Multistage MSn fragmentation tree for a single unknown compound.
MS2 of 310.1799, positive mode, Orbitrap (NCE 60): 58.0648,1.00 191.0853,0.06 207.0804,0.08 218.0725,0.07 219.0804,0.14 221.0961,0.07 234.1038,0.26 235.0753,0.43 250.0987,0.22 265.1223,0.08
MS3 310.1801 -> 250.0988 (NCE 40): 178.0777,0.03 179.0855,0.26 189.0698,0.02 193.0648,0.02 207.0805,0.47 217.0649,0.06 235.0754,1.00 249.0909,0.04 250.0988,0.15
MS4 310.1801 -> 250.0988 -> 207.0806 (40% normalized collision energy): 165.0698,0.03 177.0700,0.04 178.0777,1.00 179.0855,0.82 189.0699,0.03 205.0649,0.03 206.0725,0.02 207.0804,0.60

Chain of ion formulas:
C20H24NO2+ -(C3H10N)-> C17H14O2+ -(C2H3O)-> C15H11O+
Q: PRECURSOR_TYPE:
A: [M]+
Q: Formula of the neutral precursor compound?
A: C20H24NO2+
Q: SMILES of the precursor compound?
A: COc1cc2c3c(c1OC)-c1ccccc1CC3[N+](C)(C)CC2
Q: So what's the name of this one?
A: N-Methylnuciferine
